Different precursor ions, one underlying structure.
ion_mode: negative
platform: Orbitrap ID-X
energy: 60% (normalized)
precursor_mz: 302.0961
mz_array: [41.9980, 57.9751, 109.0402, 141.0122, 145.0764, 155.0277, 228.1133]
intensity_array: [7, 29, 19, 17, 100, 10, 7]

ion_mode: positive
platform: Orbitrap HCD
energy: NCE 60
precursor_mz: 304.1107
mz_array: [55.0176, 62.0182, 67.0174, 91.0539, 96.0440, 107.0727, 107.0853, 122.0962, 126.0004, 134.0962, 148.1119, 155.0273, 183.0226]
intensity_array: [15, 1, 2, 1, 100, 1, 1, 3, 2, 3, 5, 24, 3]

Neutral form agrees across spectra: 303.1034 from 302.0961 as [M-H]-, 303.1034 from 304.1107 as [M+H]+.
Q: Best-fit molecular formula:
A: C15H17N3O2S
Q: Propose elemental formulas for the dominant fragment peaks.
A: from the [M+H]+ precursor, 96.0440 C5H6NO+; 55.0176 C3H3O+
Q: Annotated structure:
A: O=C(NC1CCC(Oc2cnccn2)CC1)c1cccs1
